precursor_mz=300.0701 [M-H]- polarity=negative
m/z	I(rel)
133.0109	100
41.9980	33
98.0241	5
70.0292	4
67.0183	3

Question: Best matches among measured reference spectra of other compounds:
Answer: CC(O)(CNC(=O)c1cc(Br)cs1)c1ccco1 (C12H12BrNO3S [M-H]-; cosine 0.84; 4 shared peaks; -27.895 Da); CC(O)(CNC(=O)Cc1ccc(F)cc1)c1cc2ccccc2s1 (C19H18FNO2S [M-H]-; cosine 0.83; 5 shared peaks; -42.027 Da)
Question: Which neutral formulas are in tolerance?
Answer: C16H15NO3S (+0.4 ppm), C11H16ClN5OS (+3.2 ppm), C11H10F3N5O2 (-4.3 ppm); 23 CHNOPSFCl formulas within 5 ppm
Question: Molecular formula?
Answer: C16H15NO3S
Question: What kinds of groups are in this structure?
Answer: amide, alcohol, benzene ring, furan, thiophene
Question: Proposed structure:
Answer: c1ccoc1C(C)(O)CNC(=O)c1cc2ccccc2s1
Question: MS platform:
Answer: Orbitrap ID-X
Question: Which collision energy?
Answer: NCE 60
